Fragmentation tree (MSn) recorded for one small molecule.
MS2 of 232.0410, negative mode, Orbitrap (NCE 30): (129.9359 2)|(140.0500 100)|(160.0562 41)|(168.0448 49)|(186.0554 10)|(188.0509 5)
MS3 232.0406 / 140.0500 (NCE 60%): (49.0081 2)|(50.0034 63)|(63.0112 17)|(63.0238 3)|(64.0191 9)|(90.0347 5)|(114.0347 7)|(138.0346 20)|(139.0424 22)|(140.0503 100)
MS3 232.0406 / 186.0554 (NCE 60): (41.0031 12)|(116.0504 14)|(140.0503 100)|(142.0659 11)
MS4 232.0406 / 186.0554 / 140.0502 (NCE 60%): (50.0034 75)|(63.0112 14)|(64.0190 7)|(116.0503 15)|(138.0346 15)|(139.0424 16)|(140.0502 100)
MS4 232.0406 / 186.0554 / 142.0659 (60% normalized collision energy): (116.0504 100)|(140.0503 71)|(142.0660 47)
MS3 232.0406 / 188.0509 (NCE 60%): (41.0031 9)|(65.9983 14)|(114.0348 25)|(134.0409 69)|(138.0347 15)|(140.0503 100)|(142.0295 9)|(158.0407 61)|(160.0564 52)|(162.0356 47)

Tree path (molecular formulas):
C12H7FNO3-, minus C2HFO3 gives C10H6N-
C12H7FNO3-, minus CO2 gives C11H7FNO-
{"adduct": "[M-H]-", "formula": "C12H8FNO3", "smiles": "O=C(O)c1ccc(=O)n(-c2ccccc2F)c1"}
